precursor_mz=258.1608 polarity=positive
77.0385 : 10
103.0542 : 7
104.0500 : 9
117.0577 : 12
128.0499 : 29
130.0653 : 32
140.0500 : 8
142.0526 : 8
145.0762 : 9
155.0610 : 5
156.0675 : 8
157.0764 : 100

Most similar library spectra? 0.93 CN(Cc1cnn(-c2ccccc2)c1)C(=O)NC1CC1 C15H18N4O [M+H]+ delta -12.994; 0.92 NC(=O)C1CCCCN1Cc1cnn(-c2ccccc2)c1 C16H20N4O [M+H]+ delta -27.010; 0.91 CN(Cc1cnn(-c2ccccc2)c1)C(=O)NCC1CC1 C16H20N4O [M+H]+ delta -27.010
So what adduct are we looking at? [M+H]+
Formulas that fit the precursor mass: C15H19N3O (+2.8 ppm), C13H24NO2P (-3.7 ppm), C14H24ClNO (-4.3 ppm); 8 CHNOPSFCl formulas within 10 ppm
Best-fit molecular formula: C15H19N3O
Give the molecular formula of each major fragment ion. 157.0764 C10H9N2+; 145.0762 C9H9N2+; 142.0526 C9H6N2+; 128.0499 C9H6N+; 77.0385 C6H5+
Q: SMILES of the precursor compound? CC(C)(C)C(=O)NCc1cnn(-c2ccccc2)c1
Instrument: Bruker timsTOF Pro 2
Which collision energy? 40 eV
Collision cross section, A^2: 167.2
